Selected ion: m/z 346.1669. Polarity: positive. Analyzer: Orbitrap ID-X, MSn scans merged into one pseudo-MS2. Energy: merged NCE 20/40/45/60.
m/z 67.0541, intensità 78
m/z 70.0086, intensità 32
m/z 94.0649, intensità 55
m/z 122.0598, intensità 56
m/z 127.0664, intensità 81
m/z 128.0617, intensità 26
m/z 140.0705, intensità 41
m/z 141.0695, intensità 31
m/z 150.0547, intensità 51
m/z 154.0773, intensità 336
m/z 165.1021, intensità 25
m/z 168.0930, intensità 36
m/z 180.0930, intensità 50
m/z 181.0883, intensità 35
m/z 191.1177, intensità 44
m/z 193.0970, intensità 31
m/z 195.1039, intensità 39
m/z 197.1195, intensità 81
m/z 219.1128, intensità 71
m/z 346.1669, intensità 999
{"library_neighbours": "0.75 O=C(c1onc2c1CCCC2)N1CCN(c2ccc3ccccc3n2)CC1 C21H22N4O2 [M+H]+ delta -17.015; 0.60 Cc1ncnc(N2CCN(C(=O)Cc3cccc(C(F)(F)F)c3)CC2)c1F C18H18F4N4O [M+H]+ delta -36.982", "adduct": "[M+H]+", "formula": "C17H20FN5O2", "smiles": "Cc1ncnc(N2CCN(C(=O)c3onc4c3CCCC4)CC2)c1F"}
